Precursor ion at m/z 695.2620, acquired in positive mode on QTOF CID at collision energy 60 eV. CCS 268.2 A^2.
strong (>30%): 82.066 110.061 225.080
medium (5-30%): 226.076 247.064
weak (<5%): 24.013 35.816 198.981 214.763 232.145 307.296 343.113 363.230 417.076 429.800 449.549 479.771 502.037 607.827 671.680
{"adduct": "[2M+Na]+", "formula": "C14H20N6O2S", "fragments": "225.080 C9H13N4OS+; 110.061 C6H8NO+; 82.066 C5H8N+", "groups": "amide, tertiary amine, pyrrolidine", "smiles": "C1CCN(CC(=O)Nc2nnc(C)s2)C1c1noc(C(C)C)n1"}
